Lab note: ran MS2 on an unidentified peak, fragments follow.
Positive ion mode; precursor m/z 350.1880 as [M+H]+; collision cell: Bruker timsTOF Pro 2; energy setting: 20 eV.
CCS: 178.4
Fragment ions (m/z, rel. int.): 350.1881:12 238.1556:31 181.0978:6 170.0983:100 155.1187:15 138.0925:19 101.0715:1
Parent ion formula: C18H25FN3O3+. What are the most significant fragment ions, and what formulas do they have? 170.0983 C9H13FNO+, 155.1187 C8H15N2O+. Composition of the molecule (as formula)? C18H24FN3O3. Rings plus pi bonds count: 8. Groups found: urea; benzene ring; aryl fluoride. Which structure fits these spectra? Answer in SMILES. Cc1noc(C)c1CC(C)NC(=O)NCC(C)Oc1ccccc1F.
